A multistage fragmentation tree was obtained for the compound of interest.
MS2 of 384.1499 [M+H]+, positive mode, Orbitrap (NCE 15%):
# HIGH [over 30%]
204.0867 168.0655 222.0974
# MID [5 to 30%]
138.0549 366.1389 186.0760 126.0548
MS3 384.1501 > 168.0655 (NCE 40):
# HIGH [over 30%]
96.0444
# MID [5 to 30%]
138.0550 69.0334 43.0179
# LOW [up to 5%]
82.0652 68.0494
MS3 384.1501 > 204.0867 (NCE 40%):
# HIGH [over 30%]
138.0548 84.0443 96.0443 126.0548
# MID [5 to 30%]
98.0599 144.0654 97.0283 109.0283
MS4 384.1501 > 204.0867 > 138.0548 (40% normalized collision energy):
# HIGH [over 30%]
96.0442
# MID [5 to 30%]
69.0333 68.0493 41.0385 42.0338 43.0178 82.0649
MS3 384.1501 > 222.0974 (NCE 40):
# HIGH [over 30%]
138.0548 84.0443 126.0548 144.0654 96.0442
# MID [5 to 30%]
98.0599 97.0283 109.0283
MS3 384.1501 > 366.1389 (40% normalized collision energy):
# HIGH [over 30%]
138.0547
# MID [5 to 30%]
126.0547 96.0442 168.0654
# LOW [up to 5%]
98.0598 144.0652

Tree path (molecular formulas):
C14H26NO11+ -(C6H16O8)-> C8H10NO3+
C14H26NO11+ -(C6H12O6)-> C8H14NO5+ -(CH6O3)-> C7H8NO2+
C14H26NO11+ -(C6H10O5)-> C8H16NO6+
C14H26NO11+ -(H2O)-> C14H24NO10+
Deduce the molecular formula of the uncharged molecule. C14H25NO11
Resolved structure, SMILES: CC(=O)NC1C(O)OC(CO)C(OC2OC(CO)C(O)C(O)C2O)C1O
What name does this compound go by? N-acetyllactosamine
